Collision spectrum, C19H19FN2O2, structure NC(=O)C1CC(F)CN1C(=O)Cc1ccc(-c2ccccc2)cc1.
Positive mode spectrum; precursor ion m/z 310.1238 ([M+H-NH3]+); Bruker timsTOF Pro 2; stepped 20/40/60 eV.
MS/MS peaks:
DOMINANT (> 30 %) | 167.0862, 88.0558
INTERMEDIATE (5–30 %) | 165.0705, 152.0622, 68.0497
Ion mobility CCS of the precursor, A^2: 173.8
